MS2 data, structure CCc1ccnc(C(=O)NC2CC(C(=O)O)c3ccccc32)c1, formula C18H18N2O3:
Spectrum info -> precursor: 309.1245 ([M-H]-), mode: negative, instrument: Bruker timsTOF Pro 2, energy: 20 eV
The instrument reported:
115.055 7; 130.067 2; 149.072 26; 265.135 100
CCS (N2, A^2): 246.1
